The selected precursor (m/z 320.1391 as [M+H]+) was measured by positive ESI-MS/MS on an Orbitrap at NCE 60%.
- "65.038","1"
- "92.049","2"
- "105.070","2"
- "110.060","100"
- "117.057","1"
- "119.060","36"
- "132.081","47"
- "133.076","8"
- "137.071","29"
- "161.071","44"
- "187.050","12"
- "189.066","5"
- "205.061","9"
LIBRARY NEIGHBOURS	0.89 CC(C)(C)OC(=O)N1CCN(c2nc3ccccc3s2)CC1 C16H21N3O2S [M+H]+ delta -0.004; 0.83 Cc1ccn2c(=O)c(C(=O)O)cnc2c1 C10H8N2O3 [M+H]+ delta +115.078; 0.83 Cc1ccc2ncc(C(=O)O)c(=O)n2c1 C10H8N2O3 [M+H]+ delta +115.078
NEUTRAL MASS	319.1321
FORMULA	C19H17N3O2
PRECURSOR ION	C19H18N3O2+
SMILES	Cc1ccc2ncc(C(=O)N3CCc4ccccc4C3)c(=O)n2c1
